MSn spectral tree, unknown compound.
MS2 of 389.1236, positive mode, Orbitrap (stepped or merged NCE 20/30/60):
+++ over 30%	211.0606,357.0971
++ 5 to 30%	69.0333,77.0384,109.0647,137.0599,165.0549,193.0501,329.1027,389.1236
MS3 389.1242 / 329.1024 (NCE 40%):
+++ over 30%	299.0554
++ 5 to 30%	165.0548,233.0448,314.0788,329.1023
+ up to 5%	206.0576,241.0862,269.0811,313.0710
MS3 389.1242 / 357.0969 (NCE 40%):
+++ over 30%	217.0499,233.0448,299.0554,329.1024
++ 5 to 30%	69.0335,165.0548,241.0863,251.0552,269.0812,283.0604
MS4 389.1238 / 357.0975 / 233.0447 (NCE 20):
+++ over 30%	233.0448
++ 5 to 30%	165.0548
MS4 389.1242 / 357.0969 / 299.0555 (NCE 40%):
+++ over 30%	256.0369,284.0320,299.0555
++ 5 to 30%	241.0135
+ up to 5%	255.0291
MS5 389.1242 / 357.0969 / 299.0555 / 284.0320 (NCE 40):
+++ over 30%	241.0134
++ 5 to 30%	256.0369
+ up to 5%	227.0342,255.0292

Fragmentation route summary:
C20H21O8+, minus C2H4O2 gives C18H17O6+
C20H21O8+, minus CH4O gives C19H17O7+, minus C3H6O gives C16H11O6+, minus CH3 gives C15H8O6+
Q: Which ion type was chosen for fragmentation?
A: [M+H]+
Q: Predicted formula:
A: C20H20O8
Q: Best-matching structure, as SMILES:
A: CC=Cc1occ(C(=O)c2c(OC)cc(OC)cc2C(=O)OC)c(=O)c1OC
Q: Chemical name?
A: 3-O-methylfunicone
